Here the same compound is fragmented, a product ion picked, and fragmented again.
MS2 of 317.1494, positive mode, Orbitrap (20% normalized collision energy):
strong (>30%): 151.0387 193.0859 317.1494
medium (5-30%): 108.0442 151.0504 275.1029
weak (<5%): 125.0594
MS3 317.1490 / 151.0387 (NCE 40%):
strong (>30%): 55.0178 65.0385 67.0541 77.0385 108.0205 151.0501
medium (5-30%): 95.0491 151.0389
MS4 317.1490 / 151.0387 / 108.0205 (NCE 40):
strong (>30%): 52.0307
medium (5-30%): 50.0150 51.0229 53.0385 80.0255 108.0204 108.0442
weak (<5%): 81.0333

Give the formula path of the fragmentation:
C17H21N2O4+, minus C9H14N2O gives C8H7O3+, minus C2H3O gives C6H4O2+
Precursor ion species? [M+H]+
Deduce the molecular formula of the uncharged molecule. C17H20N2O4
Which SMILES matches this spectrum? COc1cc(C(=O)NN=Cc2ccc(C)o2)ccc1OC(C)C
So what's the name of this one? 4-isopropoxy-3-methoxy-N'-[(5-methyl-2-furyl)methylene]benzohydrazide
